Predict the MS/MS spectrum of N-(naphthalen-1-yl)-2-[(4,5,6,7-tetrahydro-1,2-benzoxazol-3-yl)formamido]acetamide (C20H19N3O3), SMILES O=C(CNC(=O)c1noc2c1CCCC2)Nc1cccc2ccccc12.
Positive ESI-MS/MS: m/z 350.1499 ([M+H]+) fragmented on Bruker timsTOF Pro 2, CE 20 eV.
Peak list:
122.061 ... 6% (C7H8NO+) | 124.077 ... 3% (C7H10NO+) | 134.060 ... 6% (C8H8NO+) | 144.081 ... 46% (C10H10N+) | 150.056 ... 5% (C8H8NO2+) | 151.087 ... 14% (C8H11N2O+) | 162.056 ... 16% (C9H8NO2+) | 179.082 ... 100% (C9H11N2O2+) |
207.077 ... 44% (C10H11N2O3+)
